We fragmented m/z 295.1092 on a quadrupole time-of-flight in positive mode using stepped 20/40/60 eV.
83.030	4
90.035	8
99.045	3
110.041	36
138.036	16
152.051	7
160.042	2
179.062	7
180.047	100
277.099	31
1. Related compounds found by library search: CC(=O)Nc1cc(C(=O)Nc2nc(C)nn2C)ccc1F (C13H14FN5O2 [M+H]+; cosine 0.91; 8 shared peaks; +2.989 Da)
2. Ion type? [M+H]+
3. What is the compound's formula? C14H15FN2O4
4. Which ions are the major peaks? 277.099 C14H14FN2O3+; 180.047 C9H7FNO2+; 179.062 C9H8FN2O+; 138.036 C7H5FNO+; 110.041 C6H5FN+
5. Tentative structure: CC(=O)Nc1cc(C(=O)NCC2(C(=O)O)CC2)ccc1F
6. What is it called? 1-{[(3-acetamido-4-fluorophenyl)formamido]methyl}cyclopropane-1-carboxylic acid
